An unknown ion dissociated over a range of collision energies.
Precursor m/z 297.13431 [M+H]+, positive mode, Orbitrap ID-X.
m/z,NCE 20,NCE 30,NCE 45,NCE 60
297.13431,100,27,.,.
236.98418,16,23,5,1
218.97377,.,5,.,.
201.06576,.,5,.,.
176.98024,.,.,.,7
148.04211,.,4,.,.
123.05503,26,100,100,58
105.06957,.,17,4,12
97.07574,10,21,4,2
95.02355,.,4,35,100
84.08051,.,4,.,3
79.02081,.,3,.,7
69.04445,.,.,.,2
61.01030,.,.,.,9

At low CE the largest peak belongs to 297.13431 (C16H17N4O2+); by high CE, 95.02355 (C4H3N2O+) is largest.
fragments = 123.05503 C6H7N2O+, 97.07574 C5H9N2+, 95.02355 C4H3N2O+
formula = C16H16N4O2
smiles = CCn1cc(C(=O)Nc2cc(-c3ncco3)ccc2C)cn1
